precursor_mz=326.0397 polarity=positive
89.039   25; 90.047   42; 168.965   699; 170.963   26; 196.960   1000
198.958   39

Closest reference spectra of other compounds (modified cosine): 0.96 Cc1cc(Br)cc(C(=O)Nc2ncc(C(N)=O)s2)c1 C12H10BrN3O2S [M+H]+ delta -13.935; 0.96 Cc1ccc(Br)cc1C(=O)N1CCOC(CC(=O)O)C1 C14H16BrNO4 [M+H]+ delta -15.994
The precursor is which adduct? [M+H]+
MolecularFormula: C14H16BrNO3
Please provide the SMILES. Cc1ccc(Br)cc1C(=O)N1CCCC(C(=O)O)C1
Name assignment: 1-(5-bromo-2-methylbenzoyl)piperidine-3-carboxylic acid
Instrument: Bruker timsTOF Pro 2
Collision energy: 40 eV
CCS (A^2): 162.6
